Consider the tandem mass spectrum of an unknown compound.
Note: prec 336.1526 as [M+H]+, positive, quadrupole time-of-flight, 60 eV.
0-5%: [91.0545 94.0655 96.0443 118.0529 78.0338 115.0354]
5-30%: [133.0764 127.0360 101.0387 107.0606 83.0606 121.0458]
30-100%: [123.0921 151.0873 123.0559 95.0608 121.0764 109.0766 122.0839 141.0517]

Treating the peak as [M+H]+ leaves a neutral of 336.1526 - 1.0073 = 335.1453 Da.
formula_candidates=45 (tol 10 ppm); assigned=C17H19F2N3O2; error=+2.4 ppm; rdbe=9
With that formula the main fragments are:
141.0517 C8H7F2+, loss of C9H13N3O2
133.0764 C8H9N2+, loss of C9H11F2NO2
127.0360 C7H5F2+, loss of C10H15N3O2
123.0921 C7H11N2+, loss of C10H9F2NO2
122.0839 C7H10N2+, loss of C10H10F2NO2
121.0764 C7H9N2+, loss of C10H11F2NO2
95.0608 C5H7N2+, loss of C12H13F2NO2
Candidate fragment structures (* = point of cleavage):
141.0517 *CCc1cccc(F)c1F
127.0360 *Cc1cccc(F)c1F
Correct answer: Cc1c[nH]c(C2(NC(=O)CCc3cccc(F)c3F)CCOC2)n1 with formula C17H19F2N3O2
